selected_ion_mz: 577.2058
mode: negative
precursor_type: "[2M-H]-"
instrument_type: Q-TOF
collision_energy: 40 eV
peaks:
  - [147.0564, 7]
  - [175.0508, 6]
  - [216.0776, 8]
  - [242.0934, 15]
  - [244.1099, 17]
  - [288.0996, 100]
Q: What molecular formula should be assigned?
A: C14H15N3O4
Q: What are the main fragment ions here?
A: 288.0996 C14H14N3O4-, 244.1099 C13H14N3O2-, 242.0934 C13H12N3O2-, 216.0776 C11H10N3O2-, 147.0564 C8H7N2O-
Q: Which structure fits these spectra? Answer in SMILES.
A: Cn1c(=O)[nH]c2ccc(C(=O)N3CCCC3C(=O)O)cc21
